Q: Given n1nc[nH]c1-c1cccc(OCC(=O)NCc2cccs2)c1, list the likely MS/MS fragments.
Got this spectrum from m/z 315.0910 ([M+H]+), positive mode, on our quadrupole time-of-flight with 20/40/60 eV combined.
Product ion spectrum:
mz,intensity
97.0108,93
99.0062,5
120.0445,20
147.0554,3
162.0664,37
174.0662,4
231.0878,4
315.0914,100
